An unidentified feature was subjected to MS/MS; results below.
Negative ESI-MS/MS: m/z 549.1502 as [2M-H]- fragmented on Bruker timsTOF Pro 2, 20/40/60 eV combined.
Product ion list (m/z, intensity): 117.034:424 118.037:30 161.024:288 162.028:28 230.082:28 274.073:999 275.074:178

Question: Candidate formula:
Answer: C14H13NO5
Question: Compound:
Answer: 4-(1-benzofuran-2-carbonyl)morpholine-3-carboxylic acid
Question: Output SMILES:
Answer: O=C(O)C1COCCN1C(=O)c1cc2ccccc2o1
